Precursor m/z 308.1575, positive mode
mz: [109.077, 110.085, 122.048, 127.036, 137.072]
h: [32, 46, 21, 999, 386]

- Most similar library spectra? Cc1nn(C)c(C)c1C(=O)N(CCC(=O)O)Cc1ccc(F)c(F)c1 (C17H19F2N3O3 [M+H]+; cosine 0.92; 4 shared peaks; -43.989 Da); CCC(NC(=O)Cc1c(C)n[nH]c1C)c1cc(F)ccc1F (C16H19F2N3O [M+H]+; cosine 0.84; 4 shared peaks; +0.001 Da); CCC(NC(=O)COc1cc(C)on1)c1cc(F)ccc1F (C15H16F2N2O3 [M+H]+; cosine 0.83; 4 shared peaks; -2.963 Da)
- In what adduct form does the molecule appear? [M+H]+
- Formulas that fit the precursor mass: C16H19F2N3O (+2.0 ppm), C9H16F3N9 (+7.0 ppm), C15H21N3O4 (-9.7 ppm); 21 CHNOPSFCl formulas within 10 ppm
- Based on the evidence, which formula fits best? C16H19F2N3O
- What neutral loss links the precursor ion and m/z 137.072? C9H11F2N
- What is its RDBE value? 8
- Predicted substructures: amide, benzene ring, pyrazole, aryl fluoride
- Structure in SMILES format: CCN(Cc1c(F)cccc1F)C(=O)c1c(C)nn(C)c1C
- MS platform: Bruker timsTOF Pro 2
- CE: 40 eV
- Collision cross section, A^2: 166.7
